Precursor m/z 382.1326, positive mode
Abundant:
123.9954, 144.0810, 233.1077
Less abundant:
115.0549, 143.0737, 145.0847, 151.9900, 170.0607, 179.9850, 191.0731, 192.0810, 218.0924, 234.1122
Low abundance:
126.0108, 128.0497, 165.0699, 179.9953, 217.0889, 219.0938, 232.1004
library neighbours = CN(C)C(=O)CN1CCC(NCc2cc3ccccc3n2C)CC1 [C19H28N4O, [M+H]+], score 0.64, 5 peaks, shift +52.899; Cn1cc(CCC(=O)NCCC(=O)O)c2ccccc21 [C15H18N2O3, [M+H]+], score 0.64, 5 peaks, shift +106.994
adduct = [M+H]+
formula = C21H20ClN3O2
precursor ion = C21H21ClN3O2+
fragments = 233.1077 C16H13N2+; 179.9850 C8H3ClNO2+; 144.0810 C10H10N+; 143.0737 C10H9N+; 123.9954 C6H3ClN+
smiles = Cn1cc(CC(=O)Nc2ccc(Cl)c(C(=O)NC3CC3)c2)c2ccccc21
instrument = Bruker timsTOF Pro 2
collision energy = 60 eV
ccs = 197.5
